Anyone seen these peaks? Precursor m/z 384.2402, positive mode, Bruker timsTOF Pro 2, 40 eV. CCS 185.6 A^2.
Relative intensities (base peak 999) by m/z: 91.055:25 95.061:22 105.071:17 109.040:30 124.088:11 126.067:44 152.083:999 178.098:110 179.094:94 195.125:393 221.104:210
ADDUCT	[M+H]+
FORMULA	C21H29N5O2
GROUPS	methoxy, aniline nitrogen, urea, benzene ring, piperazine, pyrimidine
SMILES	C1CN(c2nccc(OC)n2)CCN1C(=O)NCC(C)(C)Cc1ccccc1
